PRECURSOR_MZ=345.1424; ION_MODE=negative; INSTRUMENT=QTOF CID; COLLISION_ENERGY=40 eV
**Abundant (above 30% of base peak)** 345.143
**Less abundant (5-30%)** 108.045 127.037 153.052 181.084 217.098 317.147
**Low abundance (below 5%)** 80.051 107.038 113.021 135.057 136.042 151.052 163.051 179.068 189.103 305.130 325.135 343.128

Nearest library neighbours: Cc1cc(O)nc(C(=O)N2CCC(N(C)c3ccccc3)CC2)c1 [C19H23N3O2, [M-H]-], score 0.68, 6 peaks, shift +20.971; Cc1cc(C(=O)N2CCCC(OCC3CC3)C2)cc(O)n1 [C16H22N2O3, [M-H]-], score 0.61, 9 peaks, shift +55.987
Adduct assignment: [M-H]-
Possible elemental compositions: C19H20F2N2O2 (+1.1 ppm), C9H18F4N8O2 (+2.3 ppm), C15H27N2O3PS (+4.8 ppm), C11H28Cl2N6S (+6.8 ppm); 65 CHNOPSFCl formulas within 10 ppm
Anyone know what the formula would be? C19H20F2N2O2
Report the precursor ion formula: C19H19F2N2O2-
What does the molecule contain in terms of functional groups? amide, benzene ring, pyridine, piperidine, aryl fluoride
Structure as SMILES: Cc1cc(C(=O)N2CCC(Cc3ccc(F)c(F)c3)CC2)cc(O)n1
